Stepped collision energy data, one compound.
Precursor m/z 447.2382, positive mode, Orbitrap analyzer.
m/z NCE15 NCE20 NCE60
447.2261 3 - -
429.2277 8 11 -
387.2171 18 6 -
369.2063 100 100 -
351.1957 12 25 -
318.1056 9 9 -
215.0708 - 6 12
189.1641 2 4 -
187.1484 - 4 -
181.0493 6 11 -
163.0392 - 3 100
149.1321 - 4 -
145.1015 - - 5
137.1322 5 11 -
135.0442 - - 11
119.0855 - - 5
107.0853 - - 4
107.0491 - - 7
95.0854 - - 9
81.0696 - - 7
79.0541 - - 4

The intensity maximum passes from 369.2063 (C23H29O4+) at low energy to 163.0392 (C9H7O3+) at high energy.
Adduct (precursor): [M+H]+. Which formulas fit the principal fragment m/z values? 429.2277 C25H33O6+, 387.2171 C23H31O5+, 369.2063 C23H29O4+, 351.1957 C23H27O3+, 215.0708 C13H11O3+, 181.0493 C9H9O4+, 163.0392 C9H7O3+, 137.1322 C10H17+. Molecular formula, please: C25H34O7. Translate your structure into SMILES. CC(=O)OC1C(O)CC2(C)C(CCC(C)C23Cc2c(O)cc(CO)c(C=O)c2O3)C1(C)C.
